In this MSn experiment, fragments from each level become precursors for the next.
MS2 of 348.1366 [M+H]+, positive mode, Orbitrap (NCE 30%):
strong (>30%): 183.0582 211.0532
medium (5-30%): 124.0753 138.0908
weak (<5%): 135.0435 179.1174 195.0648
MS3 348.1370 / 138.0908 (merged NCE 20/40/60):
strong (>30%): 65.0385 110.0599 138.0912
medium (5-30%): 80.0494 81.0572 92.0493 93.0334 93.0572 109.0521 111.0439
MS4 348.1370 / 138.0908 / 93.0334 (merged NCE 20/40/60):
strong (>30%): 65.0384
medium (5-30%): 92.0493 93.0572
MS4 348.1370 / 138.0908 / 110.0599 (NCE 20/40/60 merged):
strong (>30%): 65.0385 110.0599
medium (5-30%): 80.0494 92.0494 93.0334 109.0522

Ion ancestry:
C17H22N3O3S+, minus C9H10N2O2S gives C8H12NO+, minus C2H7N gives C6H5O+
C17H22N3O3S+, minus C9H10N2O2S gives C8H12NO+, minus C2H4 gives C6H8NO+
FORMULA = C17H21N3O3S
SMILES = CCCc1cc(=O)nc(SCC(=O)Nc2ccc(OCC)cc2)[nH]1
